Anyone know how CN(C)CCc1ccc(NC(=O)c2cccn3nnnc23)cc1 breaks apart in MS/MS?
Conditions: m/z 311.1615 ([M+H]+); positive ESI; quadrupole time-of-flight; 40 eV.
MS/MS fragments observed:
Product m/z	I	ion
91.055	70	C7H7+
93.045	17
103.055	12	C8H7+
118.066	25	C8H8N+
119.025	15
119.068	58
120.081	61	C8H10N+
128.050	51	C9H6N+
146.061	35	C9H8NO+
164.131	100	C10H16N2+
183.082	24
193.077	21
194.076	11
209.095	18
210.103	31
211.090	12
221.072	11
223.074	12
238.098	41
